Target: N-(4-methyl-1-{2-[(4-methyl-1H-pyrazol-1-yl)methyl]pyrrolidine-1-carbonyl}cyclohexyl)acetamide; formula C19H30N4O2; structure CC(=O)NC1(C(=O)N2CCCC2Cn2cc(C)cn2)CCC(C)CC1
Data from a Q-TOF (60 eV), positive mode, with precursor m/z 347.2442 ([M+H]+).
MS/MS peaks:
strong (>30%): 84.082 112.113
medium (5-30%): 95.086
weak (<5%): 112.076
